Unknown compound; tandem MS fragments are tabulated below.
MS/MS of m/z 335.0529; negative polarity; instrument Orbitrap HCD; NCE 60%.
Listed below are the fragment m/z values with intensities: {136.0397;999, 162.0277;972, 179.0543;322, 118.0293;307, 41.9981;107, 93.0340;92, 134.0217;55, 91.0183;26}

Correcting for [M+Cl]-, the parent compound comes out at 335.0529 - 34.9694 = 300.0835 Da.
Of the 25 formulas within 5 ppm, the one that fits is C12H11F3N4O2 (+0.3 ppm, RDBE 8).
Here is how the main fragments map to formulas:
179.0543 C5H6F3N4-, loss of C7H5ClO2
162.0277 C5H3F3N3-, loss of C7H8ClNO2
136.0397 C7H6NO2-, loss of C5H5ClF3N3
118.0293 C7H4NO-, loss of C5H7ClF3N3O
93.0340 C6H5O-, loss of C6H6ClF3N4O
41.9981 CNO-, loss of C11H11ClF3N3O; cyanate
Taken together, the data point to CC(NC(=O)c1ccccc1O)c1nc(C(F)(F)F)n[nH]1 (C12H11F3N4O2).
